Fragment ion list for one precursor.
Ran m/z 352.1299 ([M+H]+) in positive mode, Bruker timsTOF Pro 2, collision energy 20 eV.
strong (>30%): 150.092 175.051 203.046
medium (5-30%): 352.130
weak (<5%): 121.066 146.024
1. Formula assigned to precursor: C19H18N3O4+
2. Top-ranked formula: C19H17N3O4
3. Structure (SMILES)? O=C(Cn1c(=O)[nH]c2ccccc2c1=O)N1CCc2ccc(O)cc2C1
